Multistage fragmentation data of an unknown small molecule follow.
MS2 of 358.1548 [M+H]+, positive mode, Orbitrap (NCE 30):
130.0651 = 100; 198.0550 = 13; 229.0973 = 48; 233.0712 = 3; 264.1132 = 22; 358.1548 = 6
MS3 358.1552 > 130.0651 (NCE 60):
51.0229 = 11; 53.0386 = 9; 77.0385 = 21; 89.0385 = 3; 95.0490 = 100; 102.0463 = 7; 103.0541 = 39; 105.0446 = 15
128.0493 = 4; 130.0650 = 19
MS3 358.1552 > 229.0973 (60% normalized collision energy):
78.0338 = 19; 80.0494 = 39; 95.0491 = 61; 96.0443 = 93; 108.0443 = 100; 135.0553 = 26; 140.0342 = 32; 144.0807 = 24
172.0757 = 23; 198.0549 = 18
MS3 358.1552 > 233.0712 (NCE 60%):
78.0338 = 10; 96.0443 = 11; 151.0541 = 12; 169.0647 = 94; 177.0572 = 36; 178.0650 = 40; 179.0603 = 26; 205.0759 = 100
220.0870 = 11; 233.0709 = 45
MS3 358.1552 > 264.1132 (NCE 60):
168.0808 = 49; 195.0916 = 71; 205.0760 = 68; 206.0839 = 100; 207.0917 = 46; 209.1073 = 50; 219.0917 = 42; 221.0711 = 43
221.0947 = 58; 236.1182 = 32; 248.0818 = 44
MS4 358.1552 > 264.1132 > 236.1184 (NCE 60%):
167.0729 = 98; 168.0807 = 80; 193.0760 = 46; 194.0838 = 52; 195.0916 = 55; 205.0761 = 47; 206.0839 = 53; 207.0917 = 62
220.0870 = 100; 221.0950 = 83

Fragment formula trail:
C22H20N3O2+ -(C13H12N2O2)-> C9H8N+
C22H20N3O2+ -(C9H7N)-> C13H13N2O2+
C22H20N3O2+ -(C7H11NO)-> C15H9N2O+
C22H20N3O2+ -(C6H6O)-> C16H14N3O+ -(CO)-> C15H14N3+
formula	C22H19N3O2
smiles	CN(Cc1cc2ccccc2[nH]1)C(=O)c1cnccc1Oc1ccccc1
